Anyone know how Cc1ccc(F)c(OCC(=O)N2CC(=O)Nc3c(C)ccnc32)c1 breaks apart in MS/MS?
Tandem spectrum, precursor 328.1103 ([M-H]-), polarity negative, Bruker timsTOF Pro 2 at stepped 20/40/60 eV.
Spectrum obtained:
202.063 100 [C10H8N3O2-]; 125.041 34 [C7H6FO-]; 328.111 11 [C17H15FN3O3-]; 132.057 10 [C7H6N3-]; 160.051 6 [C8H6N3O-]; 146.049 4 [C8H6N2O-]
174.067 3 [C9H8N3O-]; 146.073 2
Collision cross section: 175.1
